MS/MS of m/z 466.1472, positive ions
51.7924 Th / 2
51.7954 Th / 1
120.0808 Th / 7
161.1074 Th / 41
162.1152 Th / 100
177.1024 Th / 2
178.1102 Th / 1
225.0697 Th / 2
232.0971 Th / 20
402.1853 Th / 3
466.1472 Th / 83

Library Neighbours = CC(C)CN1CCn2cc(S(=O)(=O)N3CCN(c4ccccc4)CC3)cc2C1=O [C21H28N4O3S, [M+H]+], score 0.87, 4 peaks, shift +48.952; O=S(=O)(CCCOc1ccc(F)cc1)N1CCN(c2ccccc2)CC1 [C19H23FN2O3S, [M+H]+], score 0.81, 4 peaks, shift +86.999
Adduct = [M+H]+
Formula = C21H27N3O5S2
Fragments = 162.1152 C10H14N2+; 161.1074 C10H13N2+; 120.0808 C8H10N+
Smiles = COc1ccc(N2CCCCS2(=O)=O)cc1S(=O)(=O)N1CCN(c2ccccc2)CC1
Instrument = Orbitrap ID-X
Collision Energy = 20% (normalized)
